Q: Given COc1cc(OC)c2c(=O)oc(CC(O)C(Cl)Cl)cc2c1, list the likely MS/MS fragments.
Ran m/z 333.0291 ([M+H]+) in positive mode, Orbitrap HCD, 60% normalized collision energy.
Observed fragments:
145.0650:18.4%
148.0522:14.7%
149.0599:96.6%
163.0755:99.6%
175.0757:28.9%
177.0551:46.8%
178.0628:15.5%
188.0835:21.5%
189.0914:15.4%
191.0705:100.0%
201.0549:13.4%
203.0707:19.6%
205.0500:13.7%
215.0708:16.8%
220.0736:17.9%
225.0319:19.4%
